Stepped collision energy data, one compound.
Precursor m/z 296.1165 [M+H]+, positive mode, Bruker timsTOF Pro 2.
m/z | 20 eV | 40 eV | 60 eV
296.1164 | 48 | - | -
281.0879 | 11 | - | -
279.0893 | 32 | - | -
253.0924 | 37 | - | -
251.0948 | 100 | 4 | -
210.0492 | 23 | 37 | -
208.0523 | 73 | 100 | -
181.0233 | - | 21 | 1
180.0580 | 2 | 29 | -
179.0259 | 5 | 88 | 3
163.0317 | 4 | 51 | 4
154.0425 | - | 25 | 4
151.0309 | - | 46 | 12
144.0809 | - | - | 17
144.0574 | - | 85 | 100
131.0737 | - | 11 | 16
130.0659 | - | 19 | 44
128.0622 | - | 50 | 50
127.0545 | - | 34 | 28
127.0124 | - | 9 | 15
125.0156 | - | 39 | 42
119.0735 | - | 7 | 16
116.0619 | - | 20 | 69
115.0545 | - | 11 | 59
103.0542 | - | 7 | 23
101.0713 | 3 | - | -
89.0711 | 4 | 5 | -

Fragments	279.0893 C14H16ClN2O2+, 251.0948 C13H16ClN2O+, 208.0523 C11H11ClNO+, 180.0580 C10H11ClN+, 179.0259 C10H8ClO+, 163.0317 C10H8Cl+, 154.0425 C8H9ClN+, 151.0309 C9H8Cl+
Formula	C14H18ClN3O2
Name	(2S)-2-{[(3S,4R)-4-(4-chlorophenyl)pyrrolidin-3-yl]formamido}propanamide
Smiles	CC(NC(=O)C1CNCC1c1ccc(Cl)cc1)C(N)=O
